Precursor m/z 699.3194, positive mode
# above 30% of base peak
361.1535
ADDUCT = [2M+Na]+
FORMULA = C17H23FN2O4
FRAGMENTS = 361.1535 C17H23FN2NaO4+
INSTRUMENT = Bruker timsTOF Pro 2
COLLISION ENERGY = 40 eV
CCS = 241.6
